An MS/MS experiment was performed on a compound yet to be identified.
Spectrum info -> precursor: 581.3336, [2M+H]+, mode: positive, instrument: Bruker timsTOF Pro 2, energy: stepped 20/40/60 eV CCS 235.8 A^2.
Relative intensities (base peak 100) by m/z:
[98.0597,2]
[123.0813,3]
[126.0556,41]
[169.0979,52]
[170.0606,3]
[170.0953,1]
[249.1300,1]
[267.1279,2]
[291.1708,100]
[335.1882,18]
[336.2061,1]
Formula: C16H22N2O3
Smiles: C1C(C(=O)NCCOc2cc(C)cc(C)c2)CC(=O)N1C
